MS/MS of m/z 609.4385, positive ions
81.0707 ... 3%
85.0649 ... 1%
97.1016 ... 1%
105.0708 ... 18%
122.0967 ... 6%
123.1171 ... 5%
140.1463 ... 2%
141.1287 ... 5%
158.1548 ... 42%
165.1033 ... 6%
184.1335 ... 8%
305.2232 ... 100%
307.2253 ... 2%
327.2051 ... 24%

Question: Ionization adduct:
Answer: [2M+H]+
Question: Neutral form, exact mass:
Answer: 304.2151
Question: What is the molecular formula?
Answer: C18H28N2O2
Question: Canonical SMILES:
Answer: Cc1ccccc1CNC(=O)NCC1CCCOC1C(C)C
Question: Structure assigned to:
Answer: 1-[(2-methylphenyl)methyl]-3-{[2-(propan-2-yl)oxan-3-yl]methyl}urea
Question: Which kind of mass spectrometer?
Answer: Bruker timsTOF Pro 2
Question: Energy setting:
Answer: 20/40/60 eV combined
Question: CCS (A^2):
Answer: 251.7
